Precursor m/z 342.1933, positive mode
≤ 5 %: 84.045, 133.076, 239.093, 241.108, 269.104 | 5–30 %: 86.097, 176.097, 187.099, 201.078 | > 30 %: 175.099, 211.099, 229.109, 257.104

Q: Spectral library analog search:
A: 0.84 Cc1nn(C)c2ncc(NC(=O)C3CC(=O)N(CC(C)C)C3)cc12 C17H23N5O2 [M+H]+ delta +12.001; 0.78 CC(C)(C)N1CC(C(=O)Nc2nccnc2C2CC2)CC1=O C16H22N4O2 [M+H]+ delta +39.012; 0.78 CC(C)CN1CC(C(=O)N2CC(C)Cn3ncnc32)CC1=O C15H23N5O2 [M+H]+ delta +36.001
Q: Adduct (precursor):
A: [M+H]+
Q: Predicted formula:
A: C18H23N5O2
Q: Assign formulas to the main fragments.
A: 257.104 C13H13N4O2+; 229.109 C12H13N4O+; 211.099 C12H11N4+; 175.099 C9H11N4+; 86.097 C5H12N+
Q: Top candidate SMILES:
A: Cc1ccc(-c2nnc(NC(=O)C3CC(=O)N(CC(C)C)C3)[nH]2)cc1
Q: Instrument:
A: Bruker timsTOF Pro 2
Q: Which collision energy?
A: 40 eV
Q: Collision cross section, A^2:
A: 190.3
